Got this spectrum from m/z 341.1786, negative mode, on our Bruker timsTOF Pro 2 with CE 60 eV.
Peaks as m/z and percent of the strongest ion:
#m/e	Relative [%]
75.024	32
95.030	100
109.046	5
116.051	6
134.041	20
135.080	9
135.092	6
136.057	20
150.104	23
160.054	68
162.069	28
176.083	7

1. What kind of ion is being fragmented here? [M-H]-
2. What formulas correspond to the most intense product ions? 162.069 C8H8N3O-, 150.104 C8H12N3-, 134.041 C8H5FN-, 95.030 C6H4F-, 75.024 C6H3-
3. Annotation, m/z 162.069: C8H8N3O-
4. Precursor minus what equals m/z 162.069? C11H14FN
5. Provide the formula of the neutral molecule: C19H23FN4O
6. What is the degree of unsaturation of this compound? 10
7. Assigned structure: CC(C)(C)c1ncc(NC(=O)N2CCCC2c2cccc(F)c2)cn1
